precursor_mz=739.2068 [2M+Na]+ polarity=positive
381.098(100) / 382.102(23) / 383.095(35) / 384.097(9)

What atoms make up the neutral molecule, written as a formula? C19H19ClN2O3
MS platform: Bruker timsTOF Pro 2
Energy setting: 20 eV
Collision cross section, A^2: 252.0
